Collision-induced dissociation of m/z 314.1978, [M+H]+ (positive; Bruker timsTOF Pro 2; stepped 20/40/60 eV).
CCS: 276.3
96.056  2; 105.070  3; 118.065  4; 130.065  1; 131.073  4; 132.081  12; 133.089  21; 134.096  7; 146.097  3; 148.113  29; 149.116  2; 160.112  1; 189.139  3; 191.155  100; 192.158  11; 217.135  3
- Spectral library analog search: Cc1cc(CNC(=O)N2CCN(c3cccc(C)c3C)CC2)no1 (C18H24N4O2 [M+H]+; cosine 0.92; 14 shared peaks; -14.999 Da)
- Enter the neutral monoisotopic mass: 313.1903
- Provide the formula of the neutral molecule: C17H23N5O
- Formula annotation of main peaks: 217.135 C13H17N2O+, 191.155 C12H19N2+, 189.139 C12H17N2+, 148.113 C10H14N+, 133.089 C9H11N+, 132.081 C9H10N+, 131.073 C9H9N+, 118.065 C8H8N+
- What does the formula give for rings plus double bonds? 9
- Tentative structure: Cc1cccc(N2CCN(C(=O)Nc3cnn(C)c3)CC2)c1C
